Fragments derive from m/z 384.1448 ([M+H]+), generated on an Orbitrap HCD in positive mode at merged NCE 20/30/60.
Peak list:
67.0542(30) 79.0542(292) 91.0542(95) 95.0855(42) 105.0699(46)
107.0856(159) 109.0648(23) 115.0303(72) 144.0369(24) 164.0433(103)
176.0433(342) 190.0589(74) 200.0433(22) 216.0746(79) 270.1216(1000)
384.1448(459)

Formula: C17H17F4N5O
Smiles: Fc1cnc(OCC23CCCC2CN(c2ccc(C(F)(F)F)nn2)C3)nc1
